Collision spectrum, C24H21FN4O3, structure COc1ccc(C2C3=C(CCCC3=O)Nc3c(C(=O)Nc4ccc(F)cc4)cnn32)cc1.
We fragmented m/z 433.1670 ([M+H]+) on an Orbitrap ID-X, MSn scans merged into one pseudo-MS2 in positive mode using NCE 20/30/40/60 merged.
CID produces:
ProductMz       int Annotation
=============================
   55.018        79    C3H3O+
   78.034        58    C5H4N+
  104.049        71    C7H6N+
  130.040        83
  131.060       167
  214.061       999 C11H8N3O2+
  232.072       822
  325.109       116 C17H14FN4O2+
